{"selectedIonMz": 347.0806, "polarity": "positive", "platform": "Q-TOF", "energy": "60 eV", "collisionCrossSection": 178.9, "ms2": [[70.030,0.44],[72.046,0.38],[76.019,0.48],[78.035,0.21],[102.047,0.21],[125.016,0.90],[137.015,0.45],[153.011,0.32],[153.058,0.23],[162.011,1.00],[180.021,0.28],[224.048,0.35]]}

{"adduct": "[M+H]+", "neutral_mass": "346.0720", "candidate_formulas": "C20H14ClF3 (-0.8 ppm), C17H15ClN2O4 (+3.7 ppm), C16H18ClF2O2P (+9.3 ppm); 110 CHNOPSFCl formulas within 10 ppm", "formula": "C17H15ClN2O4", "precursor_ion": "C17H16ClN2O4+", "diagnostic_ions": "125.016 = chlorobenzyl", "smiles": "O=C(O)c1ccc(C(=O)N2CCOC(c3ccc(Cl)cc3)C2)cn1", "name": "5-[2-(4-chlorophenyl)morpholine-4-carbonyl]pyridine-2-carboxylic acid"}
